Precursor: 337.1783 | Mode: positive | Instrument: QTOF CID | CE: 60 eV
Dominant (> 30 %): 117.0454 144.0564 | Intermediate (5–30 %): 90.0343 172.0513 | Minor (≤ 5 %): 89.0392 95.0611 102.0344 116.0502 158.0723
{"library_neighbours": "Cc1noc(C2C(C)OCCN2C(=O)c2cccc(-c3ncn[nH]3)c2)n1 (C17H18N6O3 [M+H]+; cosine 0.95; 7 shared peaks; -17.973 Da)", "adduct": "[M+H]+", "neutral_mass": "336.1699", "formula": "C18H20N6O", "precursor_ion": "C18H21N6O+", "smiles": "Cn1nccc1C1CCCN(C(=O)c2cccc(-c3ncn[nH]3)c2)C1"}
